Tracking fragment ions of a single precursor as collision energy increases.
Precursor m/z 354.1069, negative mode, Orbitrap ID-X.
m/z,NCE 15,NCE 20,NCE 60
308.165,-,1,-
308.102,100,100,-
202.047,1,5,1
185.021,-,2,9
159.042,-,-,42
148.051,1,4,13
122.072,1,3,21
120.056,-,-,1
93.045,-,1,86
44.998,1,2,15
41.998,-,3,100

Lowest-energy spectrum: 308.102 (C15H13F3N3O-) on top. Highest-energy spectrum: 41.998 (CNO-) on top.
What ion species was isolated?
[M+HCOO]-
Formula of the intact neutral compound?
C15H14F3N3O
SMILES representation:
O=C(Cc1cccc(C(F)(F)F)c1)N1CCc2nc[nH]c2C1
Name:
1-{1H,4H,5H,6H,7H-IMIDAZO[4,5-C]PYRIDIN-5-YL}-2-[3-(TRIFLUOROMETHYL)PHENYL]ETHAN-1-ONE
